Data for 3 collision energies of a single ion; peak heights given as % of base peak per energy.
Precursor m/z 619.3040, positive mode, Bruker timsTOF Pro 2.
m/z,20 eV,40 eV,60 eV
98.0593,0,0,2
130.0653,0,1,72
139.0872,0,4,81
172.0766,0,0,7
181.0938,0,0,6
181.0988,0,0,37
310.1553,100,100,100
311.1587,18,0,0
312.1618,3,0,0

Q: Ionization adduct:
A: [2M+H]+
Q: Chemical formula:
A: C18H19N3O2
Q: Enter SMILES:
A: Cc1cc(=O)n(C)cc1NC(=O)CCc1c[nH]c2ccccc12
